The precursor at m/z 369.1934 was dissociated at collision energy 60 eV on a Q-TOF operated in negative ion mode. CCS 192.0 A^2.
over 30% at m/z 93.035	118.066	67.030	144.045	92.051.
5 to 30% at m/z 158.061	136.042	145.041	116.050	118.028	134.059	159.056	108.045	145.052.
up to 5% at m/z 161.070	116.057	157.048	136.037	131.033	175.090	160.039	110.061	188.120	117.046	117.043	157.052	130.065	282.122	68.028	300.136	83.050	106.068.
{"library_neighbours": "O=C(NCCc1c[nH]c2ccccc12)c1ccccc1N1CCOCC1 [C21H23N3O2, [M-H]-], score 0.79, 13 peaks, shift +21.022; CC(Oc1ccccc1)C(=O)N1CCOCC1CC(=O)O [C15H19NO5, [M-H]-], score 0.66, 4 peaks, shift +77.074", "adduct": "[M-H]-", "neutral_mass": "370.2005", "formula": "C20H26N4O3", "fragments": "158.061 C10H8NO-, 145.041 C8H5N2O-, 144.045 C9H6NO-, 118.066 C8H8N-, 116.050 C8H6N-, 93.035 C6H5O-, 92.051 C6H6N-, 67.030 C3H3N2-", "groups": "amide, alcohol, aniline nitrogen, benzene ring, morpholine, pyrazole", "smiles": "O=C(NC1CC(Cn2cccn2)CC1O)c1ccccc1N1CCOCC1"}
